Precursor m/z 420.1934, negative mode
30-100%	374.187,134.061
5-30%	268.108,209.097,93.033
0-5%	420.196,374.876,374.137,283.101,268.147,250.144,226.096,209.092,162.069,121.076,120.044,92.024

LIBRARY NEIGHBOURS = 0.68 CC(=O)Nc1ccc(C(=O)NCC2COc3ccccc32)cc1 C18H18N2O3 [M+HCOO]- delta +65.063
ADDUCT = [M+HCOO]-
FORMULA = C23H25N3O2
FRAGMENTS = 374.187 C23H24N3O2-; 268.108 C15H14N3O2-; 134.061 C8H8NO-
NAME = (1R,2R)-N-[(1S)-1-[3-(benzyloxy)phenyl]ethyl]-2-(1-methyl-1H-pyrazol-4-yl)cyclopropane-1-carboxamide
SMILES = CC(NC(=O)C1CC1c1cnn(C)c1)c1cccc(OCc2ccccc2)c1
INSTRUMENT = Bruker timsTOF Pro 2
COLLISION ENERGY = 20/40/60 eV combined
CCS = 212.4
